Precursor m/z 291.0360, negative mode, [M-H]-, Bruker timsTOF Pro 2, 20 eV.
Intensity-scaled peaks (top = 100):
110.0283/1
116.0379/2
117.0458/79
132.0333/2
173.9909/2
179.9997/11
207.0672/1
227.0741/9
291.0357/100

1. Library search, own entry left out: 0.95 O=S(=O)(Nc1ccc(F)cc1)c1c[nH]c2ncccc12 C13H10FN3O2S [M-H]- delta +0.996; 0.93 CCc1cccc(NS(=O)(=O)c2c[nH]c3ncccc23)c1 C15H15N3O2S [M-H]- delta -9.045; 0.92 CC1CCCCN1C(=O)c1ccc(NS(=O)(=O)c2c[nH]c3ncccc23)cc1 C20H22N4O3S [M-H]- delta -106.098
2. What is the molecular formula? C12H9FN4O2S
3. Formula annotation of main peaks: 179.9997 C7H4N2O2S-, 117.0458 C7H5N2-
4. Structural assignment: O=S(=O)(Nc1ccc(F)cn1)c1c[nH]c2ncccc12
